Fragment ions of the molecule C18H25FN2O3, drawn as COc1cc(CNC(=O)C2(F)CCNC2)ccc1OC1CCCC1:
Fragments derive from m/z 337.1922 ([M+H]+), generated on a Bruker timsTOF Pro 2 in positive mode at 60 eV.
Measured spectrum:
Mz <- c(137.0605, 122.0366, 94.0417, 91.0542, 77.0379, 107.0495, 66.0460)
RelativeIntensity <- c(100, 57, 37, 3, 2, 2, 2)
Ion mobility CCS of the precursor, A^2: 196.2
